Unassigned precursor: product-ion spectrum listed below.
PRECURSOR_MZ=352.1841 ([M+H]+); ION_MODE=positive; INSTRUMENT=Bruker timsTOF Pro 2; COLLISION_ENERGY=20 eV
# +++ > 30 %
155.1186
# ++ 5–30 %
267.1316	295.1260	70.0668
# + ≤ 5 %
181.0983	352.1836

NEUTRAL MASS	351.1758
PRECURSOR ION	C18H24F2N3O2+
FORMULA	C18H23F2N3O2
RDBE	8
GROUPS	amide, urea, benzene ring, pyrrolidine, aryl fluoride
SMILES	C(=O)(NC(CC)c1cc(F)ccc1F)N1CCCC1C(=O)NC1CC1
